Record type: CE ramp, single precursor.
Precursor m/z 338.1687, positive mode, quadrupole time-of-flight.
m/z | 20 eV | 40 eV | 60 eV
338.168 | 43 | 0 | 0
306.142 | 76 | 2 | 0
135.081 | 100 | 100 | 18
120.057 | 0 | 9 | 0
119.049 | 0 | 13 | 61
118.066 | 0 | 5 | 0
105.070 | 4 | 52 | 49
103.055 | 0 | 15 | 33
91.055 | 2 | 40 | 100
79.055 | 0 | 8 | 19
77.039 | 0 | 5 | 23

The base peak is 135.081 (C9H11O+) when the collision energy is low and 91.055 (C7H7+) when it is high.
Q: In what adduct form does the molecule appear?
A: [M+H]+
Q: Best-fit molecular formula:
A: C17H21F2N3O2
Q: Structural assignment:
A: COCc1ccc(CNc2nnc(C3CCC(F)(F)CC3)o2)cc1
